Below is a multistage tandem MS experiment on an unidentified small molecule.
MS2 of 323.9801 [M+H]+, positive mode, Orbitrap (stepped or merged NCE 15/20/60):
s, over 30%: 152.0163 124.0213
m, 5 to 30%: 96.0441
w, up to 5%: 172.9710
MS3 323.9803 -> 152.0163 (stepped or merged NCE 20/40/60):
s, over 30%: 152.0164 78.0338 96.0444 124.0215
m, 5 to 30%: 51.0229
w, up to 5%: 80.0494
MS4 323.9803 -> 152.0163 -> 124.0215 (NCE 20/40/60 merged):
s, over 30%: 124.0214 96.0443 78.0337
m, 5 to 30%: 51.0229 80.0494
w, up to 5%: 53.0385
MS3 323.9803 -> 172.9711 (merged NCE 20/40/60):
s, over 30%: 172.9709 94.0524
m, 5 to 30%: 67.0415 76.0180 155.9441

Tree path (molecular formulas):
C12H11BrN3OS+ -(C5H5BrN2)-> C7H6NOS+ -(CO)-> C6H6NS+
C12H11BrN3OS+ -(C7H5NOS)-> C5H6BrN2+
Formula: C12H10BrN3OS
Smiles: O=C(CSc1ccccn1)Nc1ccc(Br)cn1
